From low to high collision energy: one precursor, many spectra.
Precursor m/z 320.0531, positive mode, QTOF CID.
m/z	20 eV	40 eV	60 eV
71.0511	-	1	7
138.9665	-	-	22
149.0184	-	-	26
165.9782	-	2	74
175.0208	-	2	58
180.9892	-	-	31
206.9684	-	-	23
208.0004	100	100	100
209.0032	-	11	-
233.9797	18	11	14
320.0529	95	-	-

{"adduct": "[M+H]+", "formula": "C14H13N3O2S2", "smiles": "O=C(CC1CCCO1)Nc1nc2ccc3scnc3c2s1", "name": "N-{3,10-dithia-5,12-diazatricyclo[7.3.0.0,2,6]dodeca-1(9),2(6),4,7,11-pentaen-4-yl}-2-(oxolan-2-yl)acetamide"}
